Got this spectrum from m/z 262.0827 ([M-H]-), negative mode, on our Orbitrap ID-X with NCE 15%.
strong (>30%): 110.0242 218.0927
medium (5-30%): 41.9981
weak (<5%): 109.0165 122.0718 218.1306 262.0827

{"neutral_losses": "CO2 (carbon dioxide) to 218.0927", "formula": "C12H13N3O4", "smiles": "Cc1c(CNC(=O)c2ccc(C(=O)O)o2)cnn1C"}
